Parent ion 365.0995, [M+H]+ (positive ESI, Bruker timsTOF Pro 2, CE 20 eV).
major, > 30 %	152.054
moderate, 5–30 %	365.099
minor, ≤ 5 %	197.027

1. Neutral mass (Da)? 364.0915
2. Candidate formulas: C14H21O9P (-0.3 ppm), C17H20N2O3S2 (+1.9 ppm), C11H17ClN6O6 (+6.6 ppm); 137 CHNOPSFCl formulas within 10 ppm
3. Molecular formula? C17H20N2O3S2
4. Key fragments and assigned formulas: 197.027 C9H9O3S+, 152.054 C8H10NS+
5. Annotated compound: 5-methanesulfonyl-2-methyl-N-[1-(4-methyl-1,3-thiazol-2-yl)cyclobutyl]benzamide
6. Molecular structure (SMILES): Cc1csc(C2(NC(=O)c3cc(S(C)(=O)=O)ccc3C)CCC2)n1
